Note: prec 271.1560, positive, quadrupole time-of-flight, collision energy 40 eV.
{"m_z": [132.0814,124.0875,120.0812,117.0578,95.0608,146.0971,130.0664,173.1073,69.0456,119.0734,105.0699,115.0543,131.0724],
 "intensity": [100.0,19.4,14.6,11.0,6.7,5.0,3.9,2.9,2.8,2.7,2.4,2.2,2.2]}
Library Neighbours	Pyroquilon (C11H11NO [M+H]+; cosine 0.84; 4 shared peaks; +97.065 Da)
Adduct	[M+H]+
Neutral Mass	270.1481
Formula	C15H18N4O
Smiles	O=C(CNCCn1cccn1)N1CCc2ccccc21
